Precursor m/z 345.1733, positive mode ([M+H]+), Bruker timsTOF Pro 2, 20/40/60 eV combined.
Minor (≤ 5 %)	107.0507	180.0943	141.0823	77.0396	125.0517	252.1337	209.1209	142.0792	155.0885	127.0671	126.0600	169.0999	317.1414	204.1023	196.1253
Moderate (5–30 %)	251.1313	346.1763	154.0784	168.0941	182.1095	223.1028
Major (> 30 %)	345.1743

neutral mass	344.1649
fragments	251.1313 C12H16FN4O+; 182.1095 C9H13FN3+; 180.0943 C9H11FN3+; 168.0941 C8H11FN3+; 154.0784 C7H9FN3+
formula	C18H21FN4O2
groups	aniline nitrogen; carbamate; benzene ring; pyrimidine; aryl fluoride
smiles	Cc1nc(C)c(F)c(N2CCCN(C(=O)Oc3ccccc3)CC2)n1
